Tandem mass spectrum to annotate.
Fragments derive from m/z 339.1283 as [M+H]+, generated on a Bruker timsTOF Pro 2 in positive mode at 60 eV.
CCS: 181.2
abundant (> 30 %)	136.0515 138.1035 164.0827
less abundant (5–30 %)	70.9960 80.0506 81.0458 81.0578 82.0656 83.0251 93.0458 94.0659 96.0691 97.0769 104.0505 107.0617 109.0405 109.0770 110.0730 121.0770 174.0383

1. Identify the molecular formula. C18H18N4OS
2. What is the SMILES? Cn1nc2c(c1NC(=O)Cc1csc(-c3ccccc3)n1)CCC2
